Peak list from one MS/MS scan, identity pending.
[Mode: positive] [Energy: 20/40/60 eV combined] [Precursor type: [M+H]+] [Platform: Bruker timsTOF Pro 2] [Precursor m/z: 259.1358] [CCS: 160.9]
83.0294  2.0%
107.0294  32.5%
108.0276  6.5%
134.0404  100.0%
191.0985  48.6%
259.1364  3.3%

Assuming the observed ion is [M+H]+, M is 259.1358 - 1.0073 = 258.1285 Da.
10 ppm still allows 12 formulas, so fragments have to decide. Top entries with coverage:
C13H22O3S -1.7 ppm, 53%
C14H15FN4 +1.7 ppm, 97%
C6H19FN6O2S +4.3 ppm, 53%
Checked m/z 191.0985 again - fits C11H12FN2+ under C14H15FN4, nothing fits under C13H22O3S.
Going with C14H15FN4 here - most fragments fit it, +1.7 ppm off, RDBE 9.
Major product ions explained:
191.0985 C11H12FN2+, loss of C3H4N2
134.0404 C8H5FN+, loss of C6H11N3
107.0294 C7H4F+, loss of C7H12N4
Rough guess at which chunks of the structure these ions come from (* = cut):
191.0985 *CC(C)NCc1ccc(C#N)cc1F
134.0404 *Cc1ccc(C#N)cc1F
107.0294 *Cc1ccc(*)cc1F
The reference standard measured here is 3-fluoro-4-({[1-(1H-pyrazol-1-yl)propan-2-yl]amino}methyl)benzonitrile, C14H15FN4, CC(Cn1cccn1)NCc1ccc(C#N)cc1F.
